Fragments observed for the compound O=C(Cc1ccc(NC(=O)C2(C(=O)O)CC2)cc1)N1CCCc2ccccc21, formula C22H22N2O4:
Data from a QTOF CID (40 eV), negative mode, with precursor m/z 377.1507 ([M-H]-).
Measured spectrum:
• 130.0665   8 <C9H8N->
• 132.0455   3 <C8H6NO->
• 132.0822   100 <C9H10N->
• 173.0848   25 <C11H11NO->
• 200.0722   7 <C12H10NO2->
• 265.1350   53 <C17H17N2O->
• 333.1616   37 <C21H21N2O2->
CCS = 198.2
